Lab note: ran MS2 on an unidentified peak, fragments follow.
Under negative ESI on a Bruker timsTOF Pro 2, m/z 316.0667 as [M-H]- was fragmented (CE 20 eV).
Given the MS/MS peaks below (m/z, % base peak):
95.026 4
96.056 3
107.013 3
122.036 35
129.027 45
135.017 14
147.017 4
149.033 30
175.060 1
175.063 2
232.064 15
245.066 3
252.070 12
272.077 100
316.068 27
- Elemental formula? C11H10F3N5O3
- Translate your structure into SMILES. O=C(O)Cn1cc(NC(=O)Cn2ccc(C(F)(F)F)n2)cn1
